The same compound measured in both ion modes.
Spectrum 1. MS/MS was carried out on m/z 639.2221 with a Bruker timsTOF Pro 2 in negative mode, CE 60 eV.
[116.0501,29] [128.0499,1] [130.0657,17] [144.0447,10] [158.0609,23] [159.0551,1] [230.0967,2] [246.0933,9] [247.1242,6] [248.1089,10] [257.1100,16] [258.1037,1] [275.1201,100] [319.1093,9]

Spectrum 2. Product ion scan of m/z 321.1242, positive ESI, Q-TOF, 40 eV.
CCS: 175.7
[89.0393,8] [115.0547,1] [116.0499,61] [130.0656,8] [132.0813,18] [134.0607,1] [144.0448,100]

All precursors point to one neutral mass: 320.1147 from 639.2221 as [2M-H]-, 320.1169 from 321.1242 as [M+H]+.
What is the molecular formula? C19H16N2O3
MS2 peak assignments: from the [2M-H]- precursor, 275.1201 C18H15N2O-, 257.1100 C18H13N2-, 158.0609 C10H8NO-, 130.0657 C9H8N-, 116.0501 C8H6N-
2D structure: N#CCc1cccc(C(=O)N2Cc3ccccc3CC2C(=O)O)c1
